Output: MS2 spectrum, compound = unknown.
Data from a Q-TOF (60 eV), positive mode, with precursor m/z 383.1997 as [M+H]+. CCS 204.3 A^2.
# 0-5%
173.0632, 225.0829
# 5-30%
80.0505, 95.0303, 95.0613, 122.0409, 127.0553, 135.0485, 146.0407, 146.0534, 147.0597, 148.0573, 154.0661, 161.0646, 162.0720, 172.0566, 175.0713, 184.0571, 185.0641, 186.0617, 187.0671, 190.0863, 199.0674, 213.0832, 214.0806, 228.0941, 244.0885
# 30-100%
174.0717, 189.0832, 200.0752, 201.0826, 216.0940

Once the [M+H]+ adduct is accounted for, M = 383.1997 - 1.0073 = 382.1924 Da.
Formula: C20H23FN6O, +1.8 ppm, RDBE 12 (one of 68 candidates at 10 ppm).
Top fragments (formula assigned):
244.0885 C13H11FN3O+, loss of C7H13N3
216.0940 C12H11FN3+, loss of C8H13N3O
201.0826 C12H10FN2+, loss of C8H14N4O
200.0752 C12H9FN2+, loss of C8H15N4O
189.0832 C11H10FN2+, loss of C9H14N4O
185.0641 C12H8FN+, loss of C8H16N5O
184.0571 C12H7FN+, loss of C8H17N5O
174.0717 C11H9FN+, loss of C9H15N5O
95.0303 C6H4F+, loss of C14H20N6O
Fragmentation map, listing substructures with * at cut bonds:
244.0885 *C(=O)N1CCc2c(ncn2-c2ccc(F)cc2)C1
216.0940 *N1CCc2c(ncn2-c2ccc(F)cc2)C1
201.0826 *CCc1c(C*)ncn1-c1ccc(F)cc1
200.0752 *CCc1c(C*)ncn1-c1ccc(F)cc1
Pretty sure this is CC(C)CCn1cc(C(=O)N2CCc3c(ncn3-c3ccc(F)cc3)C2)nn1 - formula checks out as C20H23FN6O.
